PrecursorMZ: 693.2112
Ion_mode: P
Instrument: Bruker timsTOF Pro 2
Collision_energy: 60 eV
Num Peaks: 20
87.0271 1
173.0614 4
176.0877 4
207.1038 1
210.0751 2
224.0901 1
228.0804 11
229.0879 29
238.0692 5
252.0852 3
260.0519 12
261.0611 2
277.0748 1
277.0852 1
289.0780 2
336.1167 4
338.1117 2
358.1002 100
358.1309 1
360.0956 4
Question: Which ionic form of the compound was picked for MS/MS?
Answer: [2M+Na]+
Question: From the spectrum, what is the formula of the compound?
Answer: C16H18FN3O2S
Question: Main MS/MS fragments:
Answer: 228.0804 C9H14N3O2S+
Question: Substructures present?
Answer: lactam, thioether, benzene ring, aryl fluoride
Question: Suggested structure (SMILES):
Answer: Cc1ccc(F)c(N2CCCC(SCc3noc(C)n3)C2=O)c1
